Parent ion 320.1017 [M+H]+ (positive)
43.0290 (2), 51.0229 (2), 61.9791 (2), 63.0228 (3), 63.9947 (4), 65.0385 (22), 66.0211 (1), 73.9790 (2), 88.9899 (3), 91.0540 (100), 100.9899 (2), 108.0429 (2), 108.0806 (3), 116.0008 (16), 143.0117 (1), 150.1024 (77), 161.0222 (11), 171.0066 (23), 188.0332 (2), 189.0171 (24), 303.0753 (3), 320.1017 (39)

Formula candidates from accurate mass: C8H19F2N5O2S2 (-1.3 ppm), C13H14ClN7O (-1.3 ppm), C10H23ClFN3OS2 (-3.4 ppm), C14H9N9O (+4.4 ppm); 32 CHNOPSFCl formulas within 5 ppm. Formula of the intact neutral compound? C13H14ClN7O. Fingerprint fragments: 91.0540 = benzyl/tropylium. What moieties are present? amide, guanidine, benzene ring, aryl chloride. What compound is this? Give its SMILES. NC(=NCc1ccccc1)NC(=O)c1nc(Cl)c(N)nc1N. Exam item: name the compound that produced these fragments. Benzamil. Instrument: Orbitrap ID-X, MSn scans merged into one pseudo-MS2. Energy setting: NCE 20/30/40/60 merged.
